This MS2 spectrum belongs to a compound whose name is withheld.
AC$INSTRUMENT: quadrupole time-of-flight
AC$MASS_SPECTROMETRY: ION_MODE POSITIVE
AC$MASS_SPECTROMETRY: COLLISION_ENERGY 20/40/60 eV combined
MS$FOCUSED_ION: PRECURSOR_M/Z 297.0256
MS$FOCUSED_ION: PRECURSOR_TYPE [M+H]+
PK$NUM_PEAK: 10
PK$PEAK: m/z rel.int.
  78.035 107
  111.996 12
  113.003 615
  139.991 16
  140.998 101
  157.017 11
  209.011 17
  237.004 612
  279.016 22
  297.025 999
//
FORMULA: C10H8ClF3N2O3
SMILES: O=C(O)CC(NC(=O)c1ccncc1Cl)C(F)(F)F
